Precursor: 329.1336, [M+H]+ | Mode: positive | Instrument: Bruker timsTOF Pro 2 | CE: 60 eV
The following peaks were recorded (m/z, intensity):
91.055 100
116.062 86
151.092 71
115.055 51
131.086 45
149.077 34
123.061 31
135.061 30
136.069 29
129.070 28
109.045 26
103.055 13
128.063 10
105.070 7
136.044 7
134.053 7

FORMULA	C15H21FN2O3S
SMILES	c1(F)c(C)cc(C(C)NC(=O)N2CCS(=O)(=O)CC2)cc1C
NAME	N-[1-(4-fluoro-3,5-dimethylphenyl)ethyl]-1,1-dioxo-1lambda6-thiomorpholine-4-carboxamide
